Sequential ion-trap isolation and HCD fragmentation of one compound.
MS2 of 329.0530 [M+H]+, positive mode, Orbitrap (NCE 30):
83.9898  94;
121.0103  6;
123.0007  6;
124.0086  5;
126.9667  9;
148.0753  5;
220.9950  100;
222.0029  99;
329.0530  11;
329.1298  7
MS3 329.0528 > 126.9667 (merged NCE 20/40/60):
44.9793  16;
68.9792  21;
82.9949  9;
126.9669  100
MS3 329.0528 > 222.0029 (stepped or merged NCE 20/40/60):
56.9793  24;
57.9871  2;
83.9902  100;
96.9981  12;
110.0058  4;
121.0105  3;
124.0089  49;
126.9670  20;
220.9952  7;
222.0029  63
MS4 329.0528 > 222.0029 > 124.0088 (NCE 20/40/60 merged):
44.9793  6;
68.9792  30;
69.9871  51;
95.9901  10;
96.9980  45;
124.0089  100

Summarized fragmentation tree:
C15H13N4OS2+ -(C7H7O)-> C8H6N4S2+
1. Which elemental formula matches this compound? C15H12N4OS2
2. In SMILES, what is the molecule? Cc1ccc(OCc2nnc3sc(-c4cccs4)nn23)cc1
